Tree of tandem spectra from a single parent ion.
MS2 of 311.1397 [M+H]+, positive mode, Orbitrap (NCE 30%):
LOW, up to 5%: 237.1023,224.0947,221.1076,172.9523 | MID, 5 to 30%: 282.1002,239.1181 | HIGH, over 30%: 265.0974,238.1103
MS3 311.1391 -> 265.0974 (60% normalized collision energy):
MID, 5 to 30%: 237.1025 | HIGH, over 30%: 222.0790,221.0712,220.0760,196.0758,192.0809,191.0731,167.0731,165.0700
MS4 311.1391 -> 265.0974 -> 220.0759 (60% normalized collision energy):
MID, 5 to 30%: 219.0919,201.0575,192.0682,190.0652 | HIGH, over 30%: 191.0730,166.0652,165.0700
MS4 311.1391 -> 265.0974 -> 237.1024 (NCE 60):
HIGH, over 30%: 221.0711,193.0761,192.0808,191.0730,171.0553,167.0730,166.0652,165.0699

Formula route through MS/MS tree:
C18H19N2O3+ -(C2H6O)-> C16H13N2O2+ -(CH3NO)-> C15H10NO+
C18H19N2O3+ -(C2H6O)-> C16H13N2O2+ -(CO)-> C15H13N2O+
Formula	C18H18N2O3
Name	VEGF Receptor 2 Kinase Inhibitor I
Smiles	CCOC(=O)c1c(C)[nH]c(C=C2C(=O)Nc3ccccc32)c1C
